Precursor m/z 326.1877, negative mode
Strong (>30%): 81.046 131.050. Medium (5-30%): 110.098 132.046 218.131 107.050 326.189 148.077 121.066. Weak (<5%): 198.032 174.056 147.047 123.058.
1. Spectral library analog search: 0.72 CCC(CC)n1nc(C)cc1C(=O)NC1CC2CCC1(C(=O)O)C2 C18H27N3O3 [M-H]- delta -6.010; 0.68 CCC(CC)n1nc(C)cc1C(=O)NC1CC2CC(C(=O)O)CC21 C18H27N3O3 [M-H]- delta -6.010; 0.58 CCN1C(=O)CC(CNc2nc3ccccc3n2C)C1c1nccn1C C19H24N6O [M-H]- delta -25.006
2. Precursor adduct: [M-H]-
3. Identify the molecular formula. C19H25N3O2
4. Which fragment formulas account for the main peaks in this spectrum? 218.131 C12H16N3O-, 132.046 C8H6NO-, 131.050 C9H7O-, 107.050 C7H7O-, 81.046 C4H5N2-
5. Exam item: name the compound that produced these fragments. 3-methyl-N-(5-methyl-2,3-dihydro-1-benzofuran-3-yl)-1-(pentan-3-yl)-1H-pyrazole-5-carboxamide
6. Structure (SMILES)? CCC(CC)n1nc(C)cc1C(=O)NC1COc2ccc(C)cc21
7. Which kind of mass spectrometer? Bruker timsTOF Pro 2
8. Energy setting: 40 eV
9. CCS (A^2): 184.5
